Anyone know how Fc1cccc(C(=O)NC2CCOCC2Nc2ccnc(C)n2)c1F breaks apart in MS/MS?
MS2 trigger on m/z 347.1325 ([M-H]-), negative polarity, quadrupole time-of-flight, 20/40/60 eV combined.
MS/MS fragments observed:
73.009[6%]|93.015[25%]|108.057[5%]|113.022[52%]|233.105[100%]|347.134[47%]
